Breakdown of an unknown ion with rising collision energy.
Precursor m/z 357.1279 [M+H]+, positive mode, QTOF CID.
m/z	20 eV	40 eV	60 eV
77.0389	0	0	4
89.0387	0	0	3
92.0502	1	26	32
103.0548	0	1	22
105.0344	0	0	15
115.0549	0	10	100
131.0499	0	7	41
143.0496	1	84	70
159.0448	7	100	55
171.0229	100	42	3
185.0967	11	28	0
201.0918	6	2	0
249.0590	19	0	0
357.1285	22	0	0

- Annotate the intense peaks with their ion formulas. 249.0590 C13H13O3S+; 185.0967 C13H13O+; 143.0496 C10H7O+; 115.0549 C9H7+; 92.0502 C6H6N+
- Chemical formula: C19H20N2O3S
- Annotation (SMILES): CCCOc1ccc(S(=O)(=O)NCc2ccccn2)c2ccccc12
